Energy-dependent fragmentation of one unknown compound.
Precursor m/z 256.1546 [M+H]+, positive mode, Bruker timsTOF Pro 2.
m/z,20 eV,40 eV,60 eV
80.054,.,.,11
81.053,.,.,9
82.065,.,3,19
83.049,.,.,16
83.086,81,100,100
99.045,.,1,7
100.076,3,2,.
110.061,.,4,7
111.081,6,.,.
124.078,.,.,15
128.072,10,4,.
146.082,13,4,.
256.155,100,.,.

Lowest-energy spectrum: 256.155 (C13H22NO4+) on top. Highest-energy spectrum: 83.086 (C6H11+) on top.
{"formula": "C13H21NO4", "smiles": "CC1(C(=O)N2CCC(O)(C(=O)O)CC2)CCCC1"}
